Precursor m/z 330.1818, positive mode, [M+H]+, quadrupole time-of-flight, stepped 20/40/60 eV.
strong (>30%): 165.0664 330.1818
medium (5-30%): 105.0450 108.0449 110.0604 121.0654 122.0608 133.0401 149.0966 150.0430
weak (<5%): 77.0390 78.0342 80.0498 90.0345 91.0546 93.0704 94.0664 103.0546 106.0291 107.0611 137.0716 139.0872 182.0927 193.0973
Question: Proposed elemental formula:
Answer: C18H23N3O3
Question: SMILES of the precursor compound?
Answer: CCOc1cccc(C(C)NC(=O)NCc2ccc(OC)nc2)c1
